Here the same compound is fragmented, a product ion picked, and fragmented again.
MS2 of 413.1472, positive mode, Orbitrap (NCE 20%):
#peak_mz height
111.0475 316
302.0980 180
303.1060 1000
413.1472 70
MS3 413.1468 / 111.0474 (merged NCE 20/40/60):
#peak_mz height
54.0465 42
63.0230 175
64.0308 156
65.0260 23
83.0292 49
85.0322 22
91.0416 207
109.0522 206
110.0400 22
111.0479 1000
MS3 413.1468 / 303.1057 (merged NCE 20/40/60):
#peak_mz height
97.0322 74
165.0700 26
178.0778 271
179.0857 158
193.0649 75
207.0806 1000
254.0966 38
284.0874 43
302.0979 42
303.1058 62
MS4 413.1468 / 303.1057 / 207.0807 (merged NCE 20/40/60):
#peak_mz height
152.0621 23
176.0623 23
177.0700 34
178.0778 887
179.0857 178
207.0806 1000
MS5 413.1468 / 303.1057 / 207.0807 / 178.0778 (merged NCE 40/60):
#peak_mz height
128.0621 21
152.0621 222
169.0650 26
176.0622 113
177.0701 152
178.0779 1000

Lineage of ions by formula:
C26H19F2N2O+, minus C20H13FNO gives C6H6FN+
C26H19F2N2O+, minus C6H5FN gives C20H14FNO+, minus C5H3FN gives C15H11O+, minus CHO gives C14H10+
Give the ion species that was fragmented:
[M+H]+
What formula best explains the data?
C26H18F2N2O
Resolved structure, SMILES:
O=C1c2ccccc2C(Cc2ccnc(F)c2)(Cc2ccnc(F)c2)c2ccccc21
